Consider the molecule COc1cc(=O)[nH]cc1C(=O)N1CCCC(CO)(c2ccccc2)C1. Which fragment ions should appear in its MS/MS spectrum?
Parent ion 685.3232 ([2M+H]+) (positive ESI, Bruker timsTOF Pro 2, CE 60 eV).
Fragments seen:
{"peaks": [[152.035,100],[174.127,48],[192.142,11],[200.106,6],[221.094,10],[325.154,5],[343.167,48]]}
